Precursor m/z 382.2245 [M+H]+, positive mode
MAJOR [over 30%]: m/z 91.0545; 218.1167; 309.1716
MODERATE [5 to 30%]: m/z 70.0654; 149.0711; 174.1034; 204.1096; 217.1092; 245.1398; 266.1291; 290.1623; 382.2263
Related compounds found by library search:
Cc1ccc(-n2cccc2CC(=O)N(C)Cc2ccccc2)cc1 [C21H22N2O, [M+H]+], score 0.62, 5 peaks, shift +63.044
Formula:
C21H27N5O2
Which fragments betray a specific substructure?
91.0545 = benzyl/tropylium
Enter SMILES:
O=C(NCc1ccccc1)c1cc(N2CCN(CC(=O)N(C)C)CC2)ccn1
Which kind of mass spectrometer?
Bruker timsTOF Pro 2
Energy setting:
40 eV
CCS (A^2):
203.4
